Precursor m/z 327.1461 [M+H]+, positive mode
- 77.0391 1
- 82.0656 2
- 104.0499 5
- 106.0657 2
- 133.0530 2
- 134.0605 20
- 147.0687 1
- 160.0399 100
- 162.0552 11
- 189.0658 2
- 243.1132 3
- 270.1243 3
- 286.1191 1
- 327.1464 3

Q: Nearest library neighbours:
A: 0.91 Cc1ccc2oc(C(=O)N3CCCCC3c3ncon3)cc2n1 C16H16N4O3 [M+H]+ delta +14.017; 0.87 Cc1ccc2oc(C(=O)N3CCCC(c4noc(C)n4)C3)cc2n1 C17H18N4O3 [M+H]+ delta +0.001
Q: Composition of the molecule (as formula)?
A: C17H18N4O3
Q: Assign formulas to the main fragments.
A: 162.0552 C9H8NO2+, 160.0399 C9H6NO2+, 134.0605 C8H8NO+, 104.0499 C7H6N+
Q: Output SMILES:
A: c1cc(C)nc2cc(C(=O)N3CCC(c4nc(C)no4)CC3)oc12
Q: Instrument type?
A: Bruker timsTOF Pro 2
Q: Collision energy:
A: 40 eV
Q: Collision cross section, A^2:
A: 187.4
